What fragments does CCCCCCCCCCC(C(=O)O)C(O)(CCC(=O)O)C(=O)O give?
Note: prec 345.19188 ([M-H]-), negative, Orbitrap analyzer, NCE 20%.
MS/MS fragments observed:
[101.02405,9%]
[145.01392,100%]
[239.20059,17%]
[255.19508,9%]
[265.17947,30%]
[283.18988,17%]
[327.17938,24%]
[345.18957,87%]
